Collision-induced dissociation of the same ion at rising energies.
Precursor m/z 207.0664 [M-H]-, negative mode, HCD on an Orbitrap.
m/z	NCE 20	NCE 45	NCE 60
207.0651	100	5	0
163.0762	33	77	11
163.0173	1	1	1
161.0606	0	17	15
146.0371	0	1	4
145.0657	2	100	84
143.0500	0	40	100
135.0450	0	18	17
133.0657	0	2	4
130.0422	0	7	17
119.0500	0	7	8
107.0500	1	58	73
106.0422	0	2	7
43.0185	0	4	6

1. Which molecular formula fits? C11H12O4
2. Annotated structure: O=C(O)c1ccc2c(c1O)CCCC2O
3. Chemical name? 1,5-dihydroxy-5,6,7,8-tetrahydronaphthalene-2-carboxylic acid
